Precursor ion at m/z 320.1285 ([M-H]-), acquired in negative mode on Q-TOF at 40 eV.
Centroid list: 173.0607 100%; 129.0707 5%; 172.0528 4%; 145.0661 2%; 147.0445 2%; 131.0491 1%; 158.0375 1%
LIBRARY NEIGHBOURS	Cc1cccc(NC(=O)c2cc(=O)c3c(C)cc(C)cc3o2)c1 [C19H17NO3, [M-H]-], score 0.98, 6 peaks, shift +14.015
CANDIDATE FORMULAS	C20H19NO3 (-2.2 ppm), C13H16FN7O2 (+2.6 ppm), C9H22ClF2N5O3 (-6.7 ppm), C10H20FN7O2S (-7.9 ppm); 41 CHNOPSFCl formulas within 10 ppm
FORMULA	C20H19NO3
SMILES	Cc1cc(C)cc2oc(C(=O)Nc3c(C)cccc3C)cc(=O)c12
NAME	N-(2,6-dimethylphenyl)-5,7-dimethyl-4-oxo-4H-chromene-2-carboxamide
